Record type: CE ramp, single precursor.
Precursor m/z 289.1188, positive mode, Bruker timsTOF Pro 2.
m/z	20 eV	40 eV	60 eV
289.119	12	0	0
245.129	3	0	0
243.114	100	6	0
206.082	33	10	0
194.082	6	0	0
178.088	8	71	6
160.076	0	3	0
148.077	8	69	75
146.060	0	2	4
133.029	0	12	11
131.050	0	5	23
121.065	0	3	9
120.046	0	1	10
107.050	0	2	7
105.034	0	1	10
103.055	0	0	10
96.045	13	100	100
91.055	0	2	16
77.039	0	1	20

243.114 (C14H15N2O2+) dominates at low energy and 96.045 (C5H6NO+) at high energy.
1. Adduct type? [M+H]+
2. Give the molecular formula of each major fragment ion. 243.114 C14H15N2O2+; 206.082 C11H12NO3+; 178.088 C10H12NO2+; 148.077 C9H10NO+; 133.029 C8H5O2+; 131.050 C9H7O+; 103.055 C8H7+; 96.045 C5H6NO+
3. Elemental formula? C15H16N2O4
4. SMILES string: Cc1cnc(CN2CCOc3ccccc3C2C(=O)O)o1
